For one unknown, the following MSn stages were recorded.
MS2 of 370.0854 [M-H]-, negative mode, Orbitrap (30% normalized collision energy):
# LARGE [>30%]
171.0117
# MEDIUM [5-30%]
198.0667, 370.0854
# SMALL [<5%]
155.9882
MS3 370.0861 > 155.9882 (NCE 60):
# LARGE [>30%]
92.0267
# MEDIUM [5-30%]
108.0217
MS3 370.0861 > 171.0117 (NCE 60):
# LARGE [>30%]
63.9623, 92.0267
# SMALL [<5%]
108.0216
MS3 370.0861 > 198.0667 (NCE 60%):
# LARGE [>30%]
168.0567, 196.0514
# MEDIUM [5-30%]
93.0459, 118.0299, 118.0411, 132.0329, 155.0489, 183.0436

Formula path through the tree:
C18H16N3O4S- -(C11H9N3O)-> C7H7O3S-
C18H16N3O4S- -(C7H8O3S)-> C11H8N3O-
formula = C18H17N3O4S
class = Benzenesulfonamides
smiles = COc1ccc(S(=O)(=O)Nc2cccnc2Nc2ccc(O)cc2)cc1
